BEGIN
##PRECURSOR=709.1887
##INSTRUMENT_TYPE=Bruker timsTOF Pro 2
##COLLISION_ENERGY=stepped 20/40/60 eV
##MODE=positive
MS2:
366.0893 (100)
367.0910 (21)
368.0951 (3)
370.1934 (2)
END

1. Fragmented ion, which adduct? [2M+Na]+
2. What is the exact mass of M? 343.0993
3. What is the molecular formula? C15H11F2N7O
